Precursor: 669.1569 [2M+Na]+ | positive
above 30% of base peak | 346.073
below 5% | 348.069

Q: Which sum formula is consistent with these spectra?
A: C15H15ClFN3O2
Q: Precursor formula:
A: C30H30Cl2F2N6NaO4+
Q: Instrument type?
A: Bruker timsTOF Pro 2
Q: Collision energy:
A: 20/40/60 eV combined
Q: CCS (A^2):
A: 238.5
